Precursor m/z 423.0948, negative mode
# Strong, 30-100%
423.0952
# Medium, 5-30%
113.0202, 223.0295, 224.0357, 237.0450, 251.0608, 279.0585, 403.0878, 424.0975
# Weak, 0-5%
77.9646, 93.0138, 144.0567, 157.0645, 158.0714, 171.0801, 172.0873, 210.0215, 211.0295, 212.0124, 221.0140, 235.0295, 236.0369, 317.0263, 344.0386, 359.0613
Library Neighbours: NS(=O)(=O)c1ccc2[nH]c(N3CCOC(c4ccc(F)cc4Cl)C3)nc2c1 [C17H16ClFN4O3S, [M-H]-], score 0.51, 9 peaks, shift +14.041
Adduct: [M-H]-
Neutral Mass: 424.1017
Candidate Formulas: C12H18ClFN8O6 (-0.3 ppm), C18H18F2N4O4S (+0.9 ppm), C12H22FN8O2PS2 (-1.9 ppm), C13H22ClF4N4O3P (-7.9 ppm), C17H19F3O9 (+9.3 ppm); 268 CHNOPSFCl formulas within 10 ppm
Formula: C18H18F2N4O4S
Smiles: COc1cc(F)cc(F)c1C1CN(c2nc3cc(S(N)(=O)=O)ccc3[nH]2)CCO1
Instrument: Bruker timsTOF Pro 2
Collision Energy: 20/40/60 eV combined
Ccs: 211.7
